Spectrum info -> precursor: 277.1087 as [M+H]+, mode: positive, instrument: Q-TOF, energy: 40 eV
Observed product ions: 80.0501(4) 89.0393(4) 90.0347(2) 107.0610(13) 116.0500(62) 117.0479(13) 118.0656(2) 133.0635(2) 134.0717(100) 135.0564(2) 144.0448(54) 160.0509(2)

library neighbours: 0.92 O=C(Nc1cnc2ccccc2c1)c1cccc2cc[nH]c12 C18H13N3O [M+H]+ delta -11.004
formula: C16H12N4O
precursor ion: C16H13N4O+
smiles: O=C(Nc1ccc2c[nH]nc2c1)c1cccc2cc[nH]c12
